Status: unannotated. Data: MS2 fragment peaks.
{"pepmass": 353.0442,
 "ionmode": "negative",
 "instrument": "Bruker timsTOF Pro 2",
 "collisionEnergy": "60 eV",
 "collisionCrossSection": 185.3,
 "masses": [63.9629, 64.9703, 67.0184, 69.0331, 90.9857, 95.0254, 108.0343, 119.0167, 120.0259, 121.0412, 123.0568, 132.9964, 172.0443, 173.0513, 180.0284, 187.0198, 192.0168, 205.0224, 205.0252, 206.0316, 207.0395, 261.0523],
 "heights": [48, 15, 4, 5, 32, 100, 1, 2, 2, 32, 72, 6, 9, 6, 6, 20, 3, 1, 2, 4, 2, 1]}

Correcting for [M-H]-, the parent compound comes out at 353.0442 + 1.0073 = 354.0515 Da.
Accurate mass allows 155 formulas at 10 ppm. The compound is C15H15FN2O3S2 (+1.9 ppm, 9 rings plus double bonds).
Consistent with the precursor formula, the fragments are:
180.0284 C9H7FNS-, loss of C6H7NO3S
132.9964 C4H5O3S-, loss of C11H9FN2S
90.9857 C2H3O2S-, loss of C13H11FN2OS
69.0331 C4H5O-, loss of C11H9FN2O2S2
67.0184 C4H3O-, loss of C11H11FN2O2S2
64.9703 HO2S-, loss of C15H13FN2OS
63.9629 O2S-, loss of C15H14FN2OS
In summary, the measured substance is Cc1sc(NC(=O)C2CCS(=O)(=O)C2)nc1-c1ccc(F)cc1, of composition C15H15FN2O3S2.
